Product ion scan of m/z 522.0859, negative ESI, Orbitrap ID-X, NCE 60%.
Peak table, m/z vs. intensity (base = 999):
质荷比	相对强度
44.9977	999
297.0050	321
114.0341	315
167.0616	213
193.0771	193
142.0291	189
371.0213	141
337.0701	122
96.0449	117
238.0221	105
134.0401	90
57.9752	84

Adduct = [M+HCOO]-
Formula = C21H15F4N5O2S
Smiles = O=C1N(c2cnc(C#N)c(C(F)(F)F)c2)C(=S)N(c2ccc(C(=O)NC)c(F)c2)C12CCC2
Name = apalutamide
